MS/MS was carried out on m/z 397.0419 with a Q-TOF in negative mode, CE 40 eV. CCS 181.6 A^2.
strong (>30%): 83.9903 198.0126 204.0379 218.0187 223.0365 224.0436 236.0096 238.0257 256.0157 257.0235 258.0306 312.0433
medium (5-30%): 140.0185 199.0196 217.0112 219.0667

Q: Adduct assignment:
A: [M-H]-
Q: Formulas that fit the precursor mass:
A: C13H14F4N4O2S2 (-0.6 ppm), C19H12F5O2P (-0.8 ppm), C19H7FN8S (-1.7 ppm), C14H11FN4O9 (-4.6 ppm), C20H12ClFN2O4 (+5.6 ppm); 249 CHNOPSFCl formulas within 10 ppm
Q: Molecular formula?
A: C13H14F4N4O2S2
Q: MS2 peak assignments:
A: 312.0433 C10H10F4N3O2S-; 238.0257 C10H6F2N3S-; 236.0096 C10H4F2N3S-
Q: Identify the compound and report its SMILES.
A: O=S(=O)(NCCCF)c1cnc(NCc2nccs2)c(C(F)(F)F)c1
Q: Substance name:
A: N-(3-fluoropropyl)-6-{[(1,3-thiazol-2-yl)methyl]amino}-5-(trifluoromethyl)pyridine-3-sulfonamide
